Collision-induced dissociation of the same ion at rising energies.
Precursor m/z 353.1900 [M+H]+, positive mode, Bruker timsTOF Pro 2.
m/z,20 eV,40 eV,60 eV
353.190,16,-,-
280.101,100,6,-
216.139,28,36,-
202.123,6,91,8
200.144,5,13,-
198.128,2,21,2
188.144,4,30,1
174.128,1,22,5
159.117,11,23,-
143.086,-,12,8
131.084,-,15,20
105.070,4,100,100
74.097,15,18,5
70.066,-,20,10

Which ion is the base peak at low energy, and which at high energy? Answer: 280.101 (C14H18NO3S+) and 105.070 (C8H9+), respectively.
1. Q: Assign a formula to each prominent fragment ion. 280.101 C14H18NO3S+; 216.139 C14H18NO+; 202.123 C13H16NO+; 200.144 C14H18N+; 198.128 C14H16N+; 188.144 C13H18N+; 174.128 C12H16N+; 159.117 C12H15+
2. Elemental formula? C18H28N2O3S
3. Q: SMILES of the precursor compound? CCN(CC)S(=O)(=O)CC(=O)N1CCCC1Cc1ccc(C)cc1
